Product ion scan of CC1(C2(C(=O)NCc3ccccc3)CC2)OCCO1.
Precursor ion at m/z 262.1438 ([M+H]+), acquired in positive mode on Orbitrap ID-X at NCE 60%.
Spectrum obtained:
43.018   8, 45.033   4
69.033   5, 87.044   58
91.054   100
